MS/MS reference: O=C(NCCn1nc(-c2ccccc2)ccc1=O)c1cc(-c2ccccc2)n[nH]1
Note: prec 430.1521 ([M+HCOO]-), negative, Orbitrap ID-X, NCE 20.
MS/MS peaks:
Peak m/z | 384.1456 | 186.0663 | 171.0555 | 212.0818
intensity | 100 | 15 | 15 | 7
ann | C22H18N5O2- | - | - | -
